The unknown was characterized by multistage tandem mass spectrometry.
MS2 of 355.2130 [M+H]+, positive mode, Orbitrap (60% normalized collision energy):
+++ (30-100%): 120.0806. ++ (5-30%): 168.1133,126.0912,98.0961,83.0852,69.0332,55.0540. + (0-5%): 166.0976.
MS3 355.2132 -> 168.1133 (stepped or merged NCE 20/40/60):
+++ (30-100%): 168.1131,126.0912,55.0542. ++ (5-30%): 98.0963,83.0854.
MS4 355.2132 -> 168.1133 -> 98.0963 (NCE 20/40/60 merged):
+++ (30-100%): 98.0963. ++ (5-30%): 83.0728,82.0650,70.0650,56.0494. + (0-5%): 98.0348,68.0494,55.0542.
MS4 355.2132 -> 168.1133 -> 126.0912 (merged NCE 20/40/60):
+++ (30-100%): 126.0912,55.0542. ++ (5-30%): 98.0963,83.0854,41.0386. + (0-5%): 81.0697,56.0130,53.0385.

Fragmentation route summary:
C20H27N4O2+ -(C12H13NO)-> C8H14N3O+ -(C2H2N2O)-> C6H12N+
C20H27N4O2+ -(C12H13NO)-> C8H14N3O+ -(CH2N2)-> C7H12NO+
1. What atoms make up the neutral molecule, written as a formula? C20H26N4O2
2. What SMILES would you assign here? O=C(NC(Cc1ccccc1)c1nnc(N2CCCCCC2)o1)C1CC1
